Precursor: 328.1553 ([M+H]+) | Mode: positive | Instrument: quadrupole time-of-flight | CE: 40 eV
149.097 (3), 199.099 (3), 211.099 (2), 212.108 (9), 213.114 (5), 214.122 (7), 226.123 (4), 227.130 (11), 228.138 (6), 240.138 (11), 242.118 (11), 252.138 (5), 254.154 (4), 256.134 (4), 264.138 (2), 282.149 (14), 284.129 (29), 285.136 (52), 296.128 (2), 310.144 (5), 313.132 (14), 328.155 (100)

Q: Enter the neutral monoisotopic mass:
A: 327.1471
Q: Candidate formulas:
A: C19H21NO4 (+3.0 ppm), C9H20ClF2N9 (-5.5 ppm), C13H26ClNO6 (+9.7 ppm); 38 CHNOPSFCl formulas within 10 ppm
Q: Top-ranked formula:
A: C19H21NO4
Q: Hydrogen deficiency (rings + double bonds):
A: 10
Q: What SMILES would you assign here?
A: COc1cc(C)c(-c2cncc(C3OCCC3C(=O)O)c2)c(C)c1
